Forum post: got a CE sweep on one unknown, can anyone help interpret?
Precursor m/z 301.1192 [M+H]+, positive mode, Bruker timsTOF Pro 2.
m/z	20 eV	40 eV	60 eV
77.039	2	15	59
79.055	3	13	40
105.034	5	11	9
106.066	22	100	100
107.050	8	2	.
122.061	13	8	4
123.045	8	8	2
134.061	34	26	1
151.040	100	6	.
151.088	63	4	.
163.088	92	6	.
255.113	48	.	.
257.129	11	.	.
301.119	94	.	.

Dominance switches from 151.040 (C8H7O3+) to 106.066 (C7H8N+) across the collision energy range.
Which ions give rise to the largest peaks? 257.129 C15H17N2O2+; 255.113 C15H15N2O2+; 163.088 C9H11N2O+; 151.088 C8H11N2O+; 151.040 C8H7O3+; 134.061 C8H8NO+; 122.061 C7H8NO+; 106.066 C7H8N+. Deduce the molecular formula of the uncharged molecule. C16H16N2O4. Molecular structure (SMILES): Cc1cnc(C(=O)N2CCc3occc3C2C(=O)O)cc1C.
